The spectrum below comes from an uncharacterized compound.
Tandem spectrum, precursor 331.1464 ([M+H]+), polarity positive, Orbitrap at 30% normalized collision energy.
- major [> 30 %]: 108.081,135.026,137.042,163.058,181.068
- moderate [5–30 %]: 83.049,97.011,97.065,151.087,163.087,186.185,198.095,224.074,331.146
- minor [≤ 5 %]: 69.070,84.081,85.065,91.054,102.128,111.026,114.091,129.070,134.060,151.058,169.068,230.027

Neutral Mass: 330.1402
Fragments: 181.068 C10H13OS+, 163.058 C10H11S+, 137.042 C8H9S+, 135.026 C8H7S+, 108.081 C7H10N+
Formula: C18H22N2O2S
Smiles: Cc1ccccc1NC(=O)NCC1(c2cccs2)CCOCC1
